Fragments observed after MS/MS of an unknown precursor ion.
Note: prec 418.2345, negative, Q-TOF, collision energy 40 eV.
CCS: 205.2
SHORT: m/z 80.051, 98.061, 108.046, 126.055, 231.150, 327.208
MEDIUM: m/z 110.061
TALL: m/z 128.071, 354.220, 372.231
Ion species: [M+HCOO]-
Molecular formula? C21H31N3O3
Degree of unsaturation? 8
Molecule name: 1-benzyl-N-[(4-carbamoyloxan-4-yl)methyl]-4-methylpiperidine-4-carboxamide
SMILES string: CC1(C(=O)NCC2(C(N)=O)CCOCC2)CCN(Cc2ccccc2)CC1
